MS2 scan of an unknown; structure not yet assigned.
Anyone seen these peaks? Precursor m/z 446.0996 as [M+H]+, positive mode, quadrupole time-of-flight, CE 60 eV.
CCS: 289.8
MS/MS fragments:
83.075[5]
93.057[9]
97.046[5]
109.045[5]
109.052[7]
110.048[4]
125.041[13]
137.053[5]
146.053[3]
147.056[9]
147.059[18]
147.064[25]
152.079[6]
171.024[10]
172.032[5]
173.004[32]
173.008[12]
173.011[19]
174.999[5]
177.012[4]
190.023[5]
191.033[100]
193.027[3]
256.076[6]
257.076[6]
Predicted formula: C21H20FN3O3S2. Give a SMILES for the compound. NS(=O)(=O)c1ccc2c(c1)CCN2CC(=O)NC(c1ccc(F)cc1)c1cccs1.
